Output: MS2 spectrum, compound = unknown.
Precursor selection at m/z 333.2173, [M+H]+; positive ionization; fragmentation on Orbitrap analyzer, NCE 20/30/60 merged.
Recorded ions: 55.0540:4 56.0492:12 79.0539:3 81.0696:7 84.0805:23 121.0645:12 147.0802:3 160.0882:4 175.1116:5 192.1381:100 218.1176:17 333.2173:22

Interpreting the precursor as [M+H]+ gives M = 333.2173 - 1.0073, i.e. 332.2100 Da.
Against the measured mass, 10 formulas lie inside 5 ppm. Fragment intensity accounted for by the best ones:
C19H28N2O3 +0.1 ppm, 100%
C12H28N8OS -2.0 ppm, 94%
C12H25FN8O2 +4.7 ppm, 96%
Result: C19H28N2O3 explains the most MS/MS signal at +0.1 ppm, RDBE 7.
Fragment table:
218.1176 C13H16NO2+, loss of C6H13NO
192.1381 C12H18NO+, loss of C7H11NO2
175.1116 C12H15O+, loss of C7H14N2O2
160.0882 C11H12O+, loss of C8H17N2O2
121.0645 C8H9O+, loss of C11H20N2O2
84.0805 C5H10N+, loss of C14H19NO3; tetrahydropyridinium (piperidine type)
81.0696 C6H9+, loss of C13H20N2O3
56.0492 C3H6N+, loss of C16H23NO3
55.0540 C4H7+, loss of C15H22N2O3
Suggested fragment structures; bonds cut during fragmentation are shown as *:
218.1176 *C(=O)N1CCC(c2cccc(OC)c2)CC1
192.1381 *N1CCC(c2cccc(OC)c2)CC1
175.1116 *CCC(CC*)c1cccc(OC)c1
121.0645 *C(*)c1cccc(OC)c1
The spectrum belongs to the C19H28N2O3 compound COc1cccc(C2CCN(C(=O)NC3CCC(O)CC3)CC2)c1.
Mirror-image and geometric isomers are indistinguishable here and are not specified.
